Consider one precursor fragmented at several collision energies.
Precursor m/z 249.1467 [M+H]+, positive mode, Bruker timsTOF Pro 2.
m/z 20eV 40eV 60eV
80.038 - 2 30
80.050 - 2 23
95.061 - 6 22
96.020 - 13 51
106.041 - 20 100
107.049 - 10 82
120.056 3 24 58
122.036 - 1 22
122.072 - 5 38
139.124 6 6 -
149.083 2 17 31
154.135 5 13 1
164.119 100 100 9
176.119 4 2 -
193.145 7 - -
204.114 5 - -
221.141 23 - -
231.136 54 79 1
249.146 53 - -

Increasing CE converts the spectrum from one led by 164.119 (C9H14N3+) to one led by 106.041 (C5H4N3+).
Neutral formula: C11H16N6O. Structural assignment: CC(C)CCc1cc(NC(=O)c2c[nH]nn2)[nH]n1.
